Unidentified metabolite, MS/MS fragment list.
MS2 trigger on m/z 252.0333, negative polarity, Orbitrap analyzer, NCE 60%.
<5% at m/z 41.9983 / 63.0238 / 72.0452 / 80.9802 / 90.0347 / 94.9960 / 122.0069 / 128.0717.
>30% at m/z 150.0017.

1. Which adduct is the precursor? [M-H]-
2. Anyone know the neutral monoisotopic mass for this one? 253.0409
3. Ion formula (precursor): C11H10NO4S-
4. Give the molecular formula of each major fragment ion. 150.0017 C7H4NOS-, 122.0069 C6H4NS-
5. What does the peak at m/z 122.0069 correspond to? C6H4NS-
6. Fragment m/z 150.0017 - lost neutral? C4H6O3
7. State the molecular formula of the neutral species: C11H11NO4S
8. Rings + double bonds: 7
9. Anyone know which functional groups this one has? carboxylic acid, alcohol, pyridine, thiophene
10. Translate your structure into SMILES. s1ccc2c(=O)n(CC(C)(O)C(=O)O)ccc12
